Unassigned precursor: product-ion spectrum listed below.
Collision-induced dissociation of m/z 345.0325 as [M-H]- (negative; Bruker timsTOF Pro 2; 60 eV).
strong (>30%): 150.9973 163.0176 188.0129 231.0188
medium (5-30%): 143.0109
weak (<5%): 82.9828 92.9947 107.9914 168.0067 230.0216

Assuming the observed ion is [M-H]-, M is 345.0325 + 1.0073 = 346.0398 Da.
Formula: C14H10F4N2O2S, -0.4 ppm, RDBE 9 (one of 137 candidates at 10 ppm).
Assign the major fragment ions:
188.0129 C8H2F4N-, loss of C6H7NO2S
168.0067 C8HF3N-, loss of C6H8FNO2S
163.0176 C7H3F4-, loss of C7H6N2O2S
150.9973 C6H3N2OS-, loss of C8H6F4O
143.0109 C7H2F3-, loss of C7H7FN2O2S
107.9914 C5H2NS-, loss of C9H7F4NO2
Fragment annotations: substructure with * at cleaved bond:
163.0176 *c1ccc(F)c(C(F)(F)F)c1
Pretty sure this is O=C(Nc1nc2c(s1)COCC2)c1ccc(F)c(C(F)(F)F)c1 - formula checks out as C14H10F4N2O2S.
